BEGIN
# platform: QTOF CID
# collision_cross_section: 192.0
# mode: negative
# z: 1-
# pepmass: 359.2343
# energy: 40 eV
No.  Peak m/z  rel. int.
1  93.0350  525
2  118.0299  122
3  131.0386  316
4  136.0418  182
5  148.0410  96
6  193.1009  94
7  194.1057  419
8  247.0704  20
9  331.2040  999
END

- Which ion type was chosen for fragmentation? [M-H]-
- What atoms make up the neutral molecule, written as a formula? C21H32N2O3
- Suggested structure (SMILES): CCOc1ccccc1C(=O)NC(C(=O)NC1CCCCCC1)C(C)C
